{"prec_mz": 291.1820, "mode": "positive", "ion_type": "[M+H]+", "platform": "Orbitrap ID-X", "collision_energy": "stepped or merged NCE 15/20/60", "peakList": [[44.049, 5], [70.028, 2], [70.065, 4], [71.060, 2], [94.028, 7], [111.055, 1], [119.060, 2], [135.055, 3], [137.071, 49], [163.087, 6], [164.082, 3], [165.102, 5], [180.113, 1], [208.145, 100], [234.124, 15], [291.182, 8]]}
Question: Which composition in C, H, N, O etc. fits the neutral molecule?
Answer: C15H22N4O2
Question: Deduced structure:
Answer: C1CN(c2cccc(OCC)n2)CCN1C(=O)NC1CC1
